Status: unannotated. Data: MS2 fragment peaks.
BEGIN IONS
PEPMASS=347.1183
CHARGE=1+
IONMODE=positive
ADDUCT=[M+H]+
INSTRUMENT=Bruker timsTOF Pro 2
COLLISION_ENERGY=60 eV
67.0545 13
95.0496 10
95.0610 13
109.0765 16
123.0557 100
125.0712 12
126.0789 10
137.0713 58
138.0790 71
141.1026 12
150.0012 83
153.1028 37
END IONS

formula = C16H18N4O3S
smiles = s1c(C(=O)NCc2c(CC)nn(C)c2OC)cnc1-c1ccco1
name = N-[(3-ethyl-5-methoxy-1-methyl-1H-pyrazol-4-yl)methyl]-2-(furan-2-yl)-1,3-thiazole-5-carboxamide
